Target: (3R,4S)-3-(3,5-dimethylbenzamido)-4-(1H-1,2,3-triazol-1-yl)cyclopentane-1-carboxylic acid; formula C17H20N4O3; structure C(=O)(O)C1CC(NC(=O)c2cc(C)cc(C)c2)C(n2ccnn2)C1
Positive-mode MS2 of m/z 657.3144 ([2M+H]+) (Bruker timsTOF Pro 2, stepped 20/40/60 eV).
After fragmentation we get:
329.1612  100 (C17H21N4O3+), 301.1542  7, 133.0656  57 (C9H9O+), 105.0706  5 (C8H9+).
